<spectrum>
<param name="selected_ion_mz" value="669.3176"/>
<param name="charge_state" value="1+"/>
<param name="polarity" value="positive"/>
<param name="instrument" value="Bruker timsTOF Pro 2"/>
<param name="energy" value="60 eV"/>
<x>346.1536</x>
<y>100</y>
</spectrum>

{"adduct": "[2M+Na]+", "neutral_mass": "323.1634", "formula": "C19H21N3O2", "fragments": "346.1536 C19H21N3NaO2+"}
